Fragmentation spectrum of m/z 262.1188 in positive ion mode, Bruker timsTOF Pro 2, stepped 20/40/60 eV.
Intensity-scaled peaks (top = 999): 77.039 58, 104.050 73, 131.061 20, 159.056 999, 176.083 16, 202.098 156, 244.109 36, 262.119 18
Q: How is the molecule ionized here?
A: [M+H]+
Q: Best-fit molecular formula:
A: C13H15N3O3
Q: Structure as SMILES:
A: CC(CC(=O)O)NC(=O)c1nn(C)c2ccccc12
